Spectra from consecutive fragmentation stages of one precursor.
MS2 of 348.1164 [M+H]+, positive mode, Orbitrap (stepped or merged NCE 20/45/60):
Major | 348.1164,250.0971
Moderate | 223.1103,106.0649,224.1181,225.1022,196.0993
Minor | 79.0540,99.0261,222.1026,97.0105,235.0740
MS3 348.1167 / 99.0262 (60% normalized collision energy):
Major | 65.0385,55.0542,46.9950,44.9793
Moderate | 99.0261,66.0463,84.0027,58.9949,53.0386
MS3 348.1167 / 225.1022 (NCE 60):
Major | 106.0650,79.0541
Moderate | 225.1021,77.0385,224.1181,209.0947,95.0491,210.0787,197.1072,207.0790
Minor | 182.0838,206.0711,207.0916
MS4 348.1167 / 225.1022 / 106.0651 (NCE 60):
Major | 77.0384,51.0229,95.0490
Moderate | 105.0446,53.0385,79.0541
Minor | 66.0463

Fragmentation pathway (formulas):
C20H18N3OS+, minus C15H11N3O gives C5H7S+
Question: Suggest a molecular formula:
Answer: C20H17N3OS
Question: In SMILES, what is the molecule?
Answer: Cc1ccc2nc(-c3ccc(NC(=O)Cc4cccs4)cc3)[nH]c2c1
